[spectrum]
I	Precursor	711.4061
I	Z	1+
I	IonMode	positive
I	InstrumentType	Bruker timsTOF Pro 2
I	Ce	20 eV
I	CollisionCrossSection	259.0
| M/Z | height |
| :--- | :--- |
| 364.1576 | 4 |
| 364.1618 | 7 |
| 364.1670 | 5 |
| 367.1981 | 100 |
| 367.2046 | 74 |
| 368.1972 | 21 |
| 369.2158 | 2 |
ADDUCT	[2M+Na]+
FORMULA	C20H28N2O3
RDBE	8
